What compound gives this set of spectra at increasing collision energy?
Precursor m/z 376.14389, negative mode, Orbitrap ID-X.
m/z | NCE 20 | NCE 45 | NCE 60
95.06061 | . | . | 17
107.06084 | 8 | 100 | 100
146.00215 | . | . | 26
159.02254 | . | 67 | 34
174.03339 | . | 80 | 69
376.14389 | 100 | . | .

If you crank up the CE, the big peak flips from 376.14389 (C17H22N5O3S-) to 107.06084 (C6H7N2-).
1. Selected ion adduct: [M-H]-
2. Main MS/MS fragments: 107.06084 C6H7N2-
3. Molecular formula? C17H23N5O3S
4. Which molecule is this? 1-[(1-ethyl-1H-imidazol-4-yl)sulfonyl]-N-(3-methylpyridin-2-yl)piperidine-4-carboxamide
5. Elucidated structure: CCn1cnc(S(=O)(=O)N2CCC(C(=O)Nc3ncccc3C)CC2)c1
